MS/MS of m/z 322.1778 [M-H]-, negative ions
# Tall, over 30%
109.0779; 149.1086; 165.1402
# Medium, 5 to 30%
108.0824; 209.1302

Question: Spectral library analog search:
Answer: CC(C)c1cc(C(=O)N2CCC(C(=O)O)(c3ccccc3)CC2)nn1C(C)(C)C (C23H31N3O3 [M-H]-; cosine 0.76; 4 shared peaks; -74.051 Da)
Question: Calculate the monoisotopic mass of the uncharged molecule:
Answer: 323.1845
Question: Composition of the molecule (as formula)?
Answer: C16H25N3O4
Question: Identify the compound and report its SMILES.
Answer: CC(C)c1cc(C(=O)N2CCOCC2C(=O)O)nn1C(C)(C)C
Question: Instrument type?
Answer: Bruker timsTOF Pro 2
Question: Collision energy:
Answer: 40 eV
Question: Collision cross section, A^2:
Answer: 185.7
